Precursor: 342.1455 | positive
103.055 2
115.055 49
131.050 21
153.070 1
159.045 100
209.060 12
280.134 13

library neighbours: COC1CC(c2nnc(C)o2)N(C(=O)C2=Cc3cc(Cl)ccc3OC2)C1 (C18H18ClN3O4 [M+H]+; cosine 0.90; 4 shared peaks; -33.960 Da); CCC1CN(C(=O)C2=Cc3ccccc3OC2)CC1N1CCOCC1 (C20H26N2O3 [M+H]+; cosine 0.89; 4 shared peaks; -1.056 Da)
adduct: [M+H]+
formula: C18H19N3O4
precursor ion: C18H20N3O4+
fragments: 159.045 C10H7O2+, 131.050 C9H7O+, 115.055 C9H7+
smiles: C1Oc2ccccc2C=C1C(=O)N1CC(OC)CC1c1nc(C)no1
name: 5-[(2R,4R)-1-(2H-chromene-3-carbonyl)-4-methoxypyrrolidin-2-yl]-3-methyl-1,2,4-oxadiazole
instrument: Bruker timsTOF Pro 2
collision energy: 40 eV
ccs: 179.0
